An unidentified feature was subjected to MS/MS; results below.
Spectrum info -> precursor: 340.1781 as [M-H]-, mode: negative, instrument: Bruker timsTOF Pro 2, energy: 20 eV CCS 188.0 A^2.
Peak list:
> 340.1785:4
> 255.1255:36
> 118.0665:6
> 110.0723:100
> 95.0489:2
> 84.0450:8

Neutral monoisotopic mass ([M-H]-): 340.1781 + 1.0073 = 341.1854 Da
Of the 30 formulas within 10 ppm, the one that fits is C18H23N5O2 (+0.6 ppm, RDBE 10).
Observed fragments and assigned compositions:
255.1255 C14H15N4O-, loss of C4H7NO
118.0665 C8H8N-, loss of C10H14N4O2
110.0723 C5H8N3-, loss of C13H14N2O2
84.0450 C4H6NO-, loss of C14H16N4O
Which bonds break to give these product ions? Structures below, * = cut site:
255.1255 *CC(NC(=O)Nc1cc(C)nn1C)c1ccccc1
118.0665 *CC(N*)c1ccccc1
110.0723 *Nc1cc(C)nn1C
84.0450 *N1CCCC1=O
These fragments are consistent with 3-(1,3-dimethyl-1H-pyrazol-5-yl)-1-[2-(2-oxopyrrolidin-1-yl)-1-phenylethyl]urea, C18H23N5O2 (Cc1cc(NC(=O)NC(CN2CCCC2=O)c2ccccc2)n(C)n1).
